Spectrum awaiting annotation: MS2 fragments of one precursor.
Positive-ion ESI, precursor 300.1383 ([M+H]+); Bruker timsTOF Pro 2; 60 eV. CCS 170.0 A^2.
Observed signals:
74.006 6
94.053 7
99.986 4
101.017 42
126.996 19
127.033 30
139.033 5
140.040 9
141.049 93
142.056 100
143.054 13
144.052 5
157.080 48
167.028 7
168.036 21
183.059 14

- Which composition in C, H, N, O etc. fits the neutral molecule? C13H21N3O3S
- What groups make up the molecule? methoxy, urea, thiazole
- SMILES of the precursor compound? COC1COCC1NC(=O)Nc1ncc(C(C)(C)C)s1
